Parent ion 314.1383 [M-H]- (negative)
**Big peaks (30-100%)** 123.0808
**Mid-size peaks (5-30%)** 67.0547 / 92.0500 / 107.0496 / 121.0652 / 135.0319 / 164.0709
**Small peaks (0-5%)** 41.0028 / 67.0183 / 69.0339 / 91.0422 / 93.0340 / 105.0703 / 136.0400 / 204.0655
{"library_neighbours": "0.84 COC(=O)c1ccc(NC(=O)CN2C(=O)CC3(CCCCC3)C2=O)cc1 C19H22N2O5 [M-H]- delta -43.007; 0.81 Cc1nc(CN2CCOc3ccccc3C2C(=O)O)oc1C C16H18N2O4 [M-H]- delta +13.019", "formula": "C18H21NO4", "groups": "ester, amide, benzene ring, furan", "smiles": "CCOC(=O)c1ccc(NC(=O)CCc2ccc(CC)o2)cc1", "instrument": "Orbitrap ID-X", "collision_energy": "60% (normalized)"}
